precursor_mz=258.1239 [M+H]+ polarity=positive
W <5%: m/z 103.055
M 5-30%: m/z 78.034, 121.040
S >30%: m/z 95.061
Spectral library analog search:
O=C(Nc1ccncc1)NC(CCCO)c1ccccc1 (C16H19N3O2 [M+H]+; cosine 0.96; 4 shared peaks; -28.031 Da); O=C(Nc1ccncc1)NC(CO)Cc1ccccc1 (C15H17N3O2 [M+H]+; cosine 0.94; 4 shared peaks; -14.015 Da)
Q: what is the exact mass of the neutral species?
257.1164
Which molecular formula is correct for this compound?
C14H15N3O2
Fragment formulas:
121.040 C6H5N2O+; 95.061 C5H7N2+; 78.034 C5H4N+
List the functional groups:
alcohol, urea, benzene ring, pyridine
Can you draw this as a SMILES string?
O=C(Nc1ccncc1)NC(CO)c1ccccc1
Instrument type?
Bruker timsTOF Pro 2
Collision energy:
40 eV
CCS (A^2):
163.9
